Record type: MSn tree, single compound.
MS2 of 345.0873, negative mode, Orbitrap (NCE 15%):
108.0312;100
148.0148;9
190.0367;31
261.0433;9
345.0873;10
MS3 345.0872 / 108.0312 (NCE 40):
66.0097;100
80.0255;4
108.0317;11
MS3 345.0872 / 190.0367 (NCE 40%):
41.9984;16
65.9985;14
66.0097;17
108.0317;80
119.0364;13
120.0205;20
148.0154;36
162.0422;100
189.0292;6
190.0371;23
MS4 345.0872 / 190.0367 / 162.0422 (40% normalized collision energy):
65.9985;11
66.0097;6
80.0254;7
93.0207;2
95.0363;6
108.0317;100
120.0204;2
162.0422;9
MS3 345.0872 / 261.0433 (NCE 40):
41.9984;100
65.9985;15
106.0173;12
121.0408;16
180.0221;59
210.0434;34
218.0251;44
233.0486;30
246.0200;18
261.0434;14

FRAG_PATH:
C15H14ClN6O2-, minus C12H12ClNO2 gives C3H2N5-
C15H14ClN6O2-, minus C8H10ClN gives C7H4N5O2-, minus CO gives C6H4N5O-
C15H14ClN6O2-, minus C2H4N4 gives C13H10ClN2O2-
{"adduct": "[M-H]-", "formula": "C15H15ClN6O2", "smiles": "CN(Cc1ccc(Cl)cc1)C(=O)CCc1nc(-c2ncn[nH]2)no1"}
